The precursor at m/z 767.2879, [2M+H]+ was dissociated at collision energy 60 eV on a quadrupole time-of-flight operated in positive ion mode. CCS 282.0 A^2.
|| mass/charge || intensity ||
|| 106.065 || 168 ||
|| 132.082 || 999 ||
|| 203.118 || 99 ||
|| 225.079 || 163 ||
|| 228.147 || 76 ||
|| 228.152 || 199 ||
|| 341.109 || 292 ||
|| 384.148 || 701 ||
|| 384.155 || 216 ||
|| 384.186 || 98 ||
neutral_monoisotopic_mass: 383.1401. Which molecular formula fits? C21H22ClN3O2. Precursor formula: C42H45Cl2N6O4+. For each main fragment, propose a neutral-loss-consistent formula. 384.148 C21H23ClN3O2+, 225.079 C11H14ClN2O+, 203.118 C12H15N2O+, 132.082 C9H10N+, 106.065 C7H8N+. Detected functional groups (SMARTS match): amide, lactam, tertiary amine, benzene ring, piperazine, aryl chloride. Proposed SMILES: O=C1Nc2ccccc2CCC1N1CCN(C(=O)c2cccc(Cl)c2)CC1.
